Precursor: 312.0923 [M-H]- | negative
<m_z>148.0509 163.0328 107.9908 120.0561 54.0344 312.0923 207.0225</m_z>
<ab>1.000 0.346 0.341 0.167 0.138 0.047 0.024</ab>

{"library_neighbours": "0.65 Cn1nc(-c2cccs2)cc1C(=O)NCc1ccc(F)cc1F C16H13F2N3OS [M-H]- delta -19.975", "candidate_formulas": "C15H15N5OS (-0.5 ppm), C14H17ClFN3O2 (+0.8 ppm), C12H22ClFNO3P (-4.5 ppm), C10H10F3N9 (-4.9 ppm); 23 CHNOPSFCl formulas within 5 ppm", "formula": "C15H15N5OS", "smiles": "Cc1cc(CNC(=O)c2cc(-c3cccs3)nn2C)ncn1", "instrument": "Orbitrap ID-X", "collision_energy": "NCE 30%"}
